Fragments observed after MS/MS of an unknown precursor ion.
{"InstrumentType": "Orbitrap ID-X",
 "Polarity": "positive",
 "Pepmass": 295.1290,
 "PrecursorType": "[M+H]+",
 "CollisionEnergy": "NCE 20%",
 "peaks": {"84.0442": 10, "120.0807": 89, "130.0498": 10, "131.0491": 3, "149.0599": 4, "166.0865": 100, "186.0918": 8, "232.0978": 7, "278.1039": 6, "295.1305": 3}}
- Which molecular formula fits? C14H18N2O5
- Best-matching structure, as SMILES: NC(CCC(=O)NC(Cc1ccccc1)C(=O)O)C(=O)O
- Common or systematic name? H-gamma-glu-phe-oh
